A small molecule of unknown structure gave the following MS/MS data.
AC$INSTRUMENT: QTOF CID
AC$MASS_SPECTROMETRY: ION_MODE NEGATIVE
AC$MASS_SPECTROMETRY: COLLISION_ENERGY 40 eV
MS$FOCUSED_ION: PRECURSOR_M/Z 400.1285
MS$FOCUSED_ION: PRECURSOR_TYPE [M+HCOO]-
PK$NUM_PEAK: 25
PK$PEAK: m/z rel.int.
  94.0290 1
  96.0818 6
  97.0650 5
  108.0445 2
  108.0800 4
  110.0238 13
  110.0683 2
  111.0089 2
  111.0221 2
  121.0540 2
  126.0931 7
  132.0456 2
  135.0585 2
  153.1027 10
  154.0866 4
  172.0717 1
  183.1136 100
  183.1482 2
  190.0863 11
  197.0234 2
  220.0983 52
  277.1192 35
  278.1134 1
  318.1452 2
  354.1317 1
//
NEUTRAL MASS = 355.1299
PRECURSOR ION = C17H23ClN3O6-
FORMULA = C16H22ClN3O4
RDBE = 7
SMILES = CNC(=O)C12CCOCC1CN(C(=O)CCc1c(C)noc1Cl)C2
